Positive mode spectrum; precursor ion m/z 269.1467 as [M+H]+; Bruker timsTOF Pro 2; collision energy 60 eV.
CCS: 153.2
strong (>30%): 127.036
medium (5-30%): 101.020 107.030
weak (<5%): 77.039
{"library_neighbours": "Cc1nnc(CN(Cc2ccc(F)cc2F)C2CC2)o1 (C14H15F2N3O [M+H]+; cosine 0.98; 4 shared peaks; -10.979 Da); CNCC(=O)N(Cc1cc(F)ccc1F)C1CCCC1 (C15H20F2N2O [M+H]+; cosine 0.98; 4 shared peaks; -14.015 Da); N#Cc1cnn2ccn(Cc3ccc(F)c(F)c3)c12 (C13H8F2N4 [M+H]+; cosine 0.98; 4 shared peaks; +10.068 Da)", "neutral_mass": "268.1387", "candidate_formulas": "C9H24N4OS2 (+1.0 ppm), C11H19F3N2O2 (-1.6 ppm), C14H18F2N2O (+2.6 ppm), C7H15F3N8 (+8.4 ppm), C11H22F2N2OS (-9.9 ppm); 17 CHNOPSFCl formulas within 10 ppm", "formula": "C14H18F2N2O", "smiles": "NC(=O)CC1CCCCN1Cc1c(F)cccc1F", "name": "2-{1-[(2,6-difluorophenyl)methyl]piperidin-2-yl}acetamide"}
